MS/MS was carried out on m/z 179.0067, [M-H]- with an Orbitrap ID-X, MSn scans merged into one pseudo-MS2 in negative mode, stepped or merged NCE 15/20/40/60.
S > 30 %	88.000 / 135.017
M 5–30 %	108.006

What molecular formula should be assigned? C5H3F3N2O2
Structure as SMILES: O=C(O)c1[nH]ncc1C(F)(F)F
